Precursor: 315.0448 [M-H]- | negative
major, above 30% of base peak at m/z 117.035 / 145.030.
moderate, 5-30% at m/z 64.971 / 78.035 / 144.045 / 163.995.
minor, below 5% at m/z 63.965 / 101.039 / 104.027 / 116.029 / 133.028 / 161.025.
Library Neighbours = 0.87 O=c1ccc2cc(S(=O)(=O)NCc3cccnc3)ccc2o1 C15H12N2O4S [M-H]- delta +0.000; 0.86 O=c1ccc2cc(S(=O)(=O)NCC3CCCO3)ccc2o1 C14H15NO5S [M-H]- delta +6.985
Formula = C15H12N2O4S
Smiles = O=c1ccc2cc(S(=O)(=O)NCc3ccncc3)ccc2o1
Instrument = Bruker timsTOF Pro 2
Collision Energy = 60 eV
Ccs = 171.9
